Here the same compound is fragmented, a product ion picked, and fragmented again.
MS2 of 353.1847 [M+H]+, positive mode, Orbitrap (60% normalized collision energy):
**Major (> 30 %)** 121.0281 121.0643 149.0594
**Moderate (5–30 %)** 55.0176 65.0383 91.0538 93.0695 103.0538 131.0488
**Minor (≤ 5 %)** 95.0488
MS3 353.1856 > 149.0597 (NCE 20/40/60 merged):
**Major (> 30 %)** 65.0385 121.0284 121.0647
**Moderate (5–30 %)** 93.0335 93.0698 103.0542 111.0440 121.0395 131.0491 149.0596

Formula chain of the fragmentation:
C21H25N2O3+ -(C12H16N2O)-> C9H9O2+
Formula	C21H24N2O3
Smiles	CCOc1ccccc1C(=O)NCC(=O)NC1CC(c2ccccc2)C1
